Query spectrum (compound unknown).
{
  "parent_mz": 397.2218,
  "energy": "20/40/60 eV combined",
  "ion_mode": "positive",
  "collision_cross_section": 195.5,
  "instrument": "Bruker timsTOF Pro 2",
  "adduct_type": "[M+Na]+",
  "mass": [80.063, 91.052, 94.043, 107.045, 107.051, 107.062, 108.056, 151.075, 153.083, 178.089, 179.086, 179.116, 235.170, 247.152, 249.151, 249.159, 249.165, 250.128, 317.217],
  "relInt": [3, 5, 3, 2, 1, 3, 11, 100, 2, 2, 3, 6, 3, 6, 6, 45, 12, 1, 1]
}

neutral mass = 374.2318
formula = C20H30N4O3
smiles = COc1ccc(CN2CCN(Cc3noc(C(C)(C)C)n3)CC2)cc1OC
